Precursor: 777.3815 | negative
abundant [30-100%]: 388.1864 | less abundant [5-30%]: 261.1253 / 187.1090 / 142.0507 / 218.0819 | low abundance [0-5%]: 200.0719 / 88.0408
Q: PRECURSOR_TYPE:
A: [2M-H]-
Q: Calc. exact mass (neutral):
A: 389.1951
Q: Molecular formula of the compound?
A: C20H27N3O5
Q: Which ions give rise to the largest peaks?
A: 388.1864 C20H26N3O5-, 261.1253 C14H17N2O3-, 200.0719 C12H10NO2-, 187.1090 C8H15N2O3-, 142.0507 C6H8NO3-
Q: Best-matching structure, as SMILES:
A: CN(CC(=O)O)CC1CN(C(=O)C2CC(=O)N(Cc3ccccc3)C2)CCO1
Q: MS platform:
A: Bruker timsTOF Pro 2
Q: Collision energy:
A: 60 eV
Q: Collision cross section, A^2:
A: 269.1
